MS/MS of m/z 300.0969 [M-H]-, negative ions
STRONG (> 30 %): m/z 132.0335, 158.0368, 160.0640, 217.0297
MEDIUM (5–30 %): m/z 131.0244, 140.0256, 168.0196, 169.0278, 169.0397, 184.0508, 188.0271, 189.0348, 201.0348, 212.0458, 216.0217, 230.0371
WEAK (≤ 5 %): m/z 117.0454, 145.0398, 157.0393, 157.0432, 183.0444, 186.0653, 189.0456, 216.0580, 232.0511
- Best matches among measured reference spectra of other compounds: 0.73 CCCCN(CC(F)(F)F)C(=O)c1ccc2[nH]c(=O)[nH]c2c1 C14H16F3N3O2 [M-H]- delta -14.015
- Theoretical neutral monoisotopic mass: 301.1038
- Candidate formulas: C8H20N3O7P (+1.0 ppm), C13H14F3N3O2 (+1.2 ppm), C11H19F3NO3P (-4.3 ppm), C7H17ClFN7O3 (-7.9 ppm), C13H20ClN3OS (+8.7 ppm); 36 CHNOPSFCl formulas within 10 ppm
- Elemental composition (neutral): C13H14F3N3O2
- Compute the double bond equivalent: 7
- Proposed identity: 1-ethyl-N-methyl-2-oxo-N-(2,2,2-trifluoroethyl)-2,3-dihydro-1H-1,3-benzodiazole-5-carboxamide
- Structure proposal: CCn1c(=O)[nH]c2cc(C(=O)N(C)CC(F)(F)F)ccc21
- Instrument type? Bruker timsTOF Pro 2
- Which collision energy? 60 eV
- CCS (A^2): 167.8
